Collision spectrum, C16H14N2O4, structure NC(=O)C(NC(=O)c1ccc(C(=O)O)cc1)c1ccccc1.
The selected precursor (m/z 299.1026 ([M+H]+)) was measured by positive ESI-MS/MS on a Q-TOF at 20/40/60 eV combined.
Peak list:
[
* 149.024   999 C8H5O3+
* 121.030   264 C7H5O2+
* 254.082   186 C15H12NO3+
* 155.081   41
* 299.103   23 C16H15N2O4+
* 106.067   22 C7H8N+
* 93.036   21 C6H5O+
]
